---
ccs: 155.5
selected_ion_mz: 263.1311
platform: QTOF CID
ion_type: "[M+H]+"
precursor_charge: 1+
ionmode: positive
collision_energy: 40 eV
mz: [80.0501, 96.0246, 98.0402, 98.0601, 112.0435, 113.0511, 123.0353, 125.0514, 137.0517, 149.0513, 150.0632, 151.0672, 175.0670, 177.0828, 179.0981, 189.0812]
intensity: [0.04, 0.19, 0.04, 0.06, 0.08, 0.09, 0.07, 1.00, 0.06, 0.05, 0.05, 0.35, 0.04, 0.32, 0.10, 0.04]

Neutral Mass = 262.1230
Precursor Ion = C13H16FN4O+
Formula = C13H15FN4O
Groups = aniline nitrogen, pyridine, piperidine, aryl fluoride
Smiles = c1ccnc(N2CCC(c3nc(C)no3)CC2)c1F
